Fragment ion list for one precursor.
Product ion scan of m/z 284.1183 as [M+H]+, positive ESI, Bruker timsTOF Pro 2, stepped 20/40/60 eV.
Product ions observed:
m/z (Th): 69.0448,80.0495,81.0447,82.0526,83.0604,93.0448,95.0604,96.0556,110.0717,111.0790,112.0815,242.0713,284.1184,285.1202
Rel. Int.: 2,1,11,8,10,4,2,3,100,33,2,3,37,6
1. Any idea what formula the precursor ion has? C11H18N5O2S+
2. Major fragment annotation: 110.0717 C5H8N3+; 93.0448 C5H5N2+; 83.0604 C4H7N2+; 82.0526 C4H6N2+; 81.0447 C4H5N2+
3. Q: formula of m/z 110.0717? C5H8N3+
4. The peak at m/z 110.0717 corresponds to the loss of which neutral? C6H10N2O2S
5. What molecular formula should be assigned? C11H17N5O2S
6. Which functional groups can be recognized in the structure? aniline nitrogen, sulfonamide, pyrazole
7. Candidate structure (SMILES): CC(C)n1cc(S(=O)(=O)N(C)c2ccn(C)n2)cn1
